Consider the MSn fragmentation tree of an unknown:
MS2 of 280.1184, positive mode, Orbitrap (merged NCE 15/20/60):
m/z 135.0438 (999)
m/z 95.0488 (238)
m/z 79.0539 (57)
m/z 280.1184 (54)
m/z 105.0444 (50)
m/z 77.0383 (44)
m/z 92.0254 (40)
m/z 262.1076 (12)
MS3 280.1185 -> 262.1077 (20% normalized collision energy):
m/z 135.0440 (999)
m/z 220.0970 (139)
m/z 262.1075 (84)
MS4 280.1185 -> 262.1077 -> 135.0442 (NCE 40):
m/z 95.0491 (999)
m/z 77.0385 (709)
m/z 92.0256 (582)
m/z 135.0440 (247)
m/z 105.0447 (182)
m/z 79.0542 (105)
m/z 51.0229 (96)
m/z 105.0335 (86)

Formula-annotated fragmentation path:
C14H18NO5+ -(H2O)-> C14H16NO4+ -(C6H9NO2)-> C8H7O2+
Q: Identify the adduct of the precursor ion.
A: [M+H]+
Q: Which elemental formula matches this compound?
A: C14H17NO5
Q: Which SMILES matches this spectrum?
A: COc1ccccc1C(=O)N1CCOCC1CC(=O)O
